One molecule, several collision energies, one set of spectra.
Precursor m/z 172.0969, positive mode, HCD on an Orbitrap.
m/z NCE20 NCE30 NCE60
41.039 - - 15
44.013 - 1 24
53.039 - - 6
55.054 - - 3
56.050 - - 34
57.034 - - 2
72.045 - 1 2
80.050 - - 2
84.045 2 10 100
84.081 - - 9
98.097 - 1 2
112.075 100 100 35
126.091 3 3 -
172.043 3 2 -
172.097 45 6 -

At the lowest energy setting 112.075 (C6H10NO+) is the base peak; at the highest, 84.045 (C4H6NO+) is.
Ion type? [M+H]+
Interpreted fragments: 112.075 C6H10NO+, 84.045 C4H6NO+, 56.050 C3H6N+, 44.013 CH2NO+, 41.039 C3H5+
Which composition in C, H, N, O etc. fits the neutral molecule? C8H13NO3
Report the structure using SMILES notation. CCN1C(=O)CCC1CC(=O)O
